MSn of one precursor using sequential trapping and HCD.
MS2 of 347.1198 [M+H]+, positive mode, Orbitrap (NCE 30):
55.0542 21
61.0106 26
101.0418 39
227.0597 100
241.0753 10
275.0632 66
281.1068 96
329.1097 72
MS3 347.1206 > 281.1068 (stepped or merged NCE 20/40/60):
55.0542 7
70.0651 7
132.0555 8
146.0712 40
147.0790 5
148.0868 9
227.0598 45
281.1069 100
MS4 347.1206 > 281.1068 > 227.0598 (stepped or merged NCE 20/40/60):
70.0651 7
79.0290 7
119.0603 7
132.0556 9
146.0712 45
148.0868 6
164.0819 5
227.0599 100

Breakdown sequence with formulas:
C13H23N4O3S2+ -(CH6OS)-> C12H17N4O2S+ -(C4H6)-> C8H11N4O2S+
1. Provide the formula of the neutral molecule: C13H22N4O3S2
2. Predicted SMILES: CSCC(C)(O)CNc1ccc(S(=O)(=O)NCC2CC2)nn1
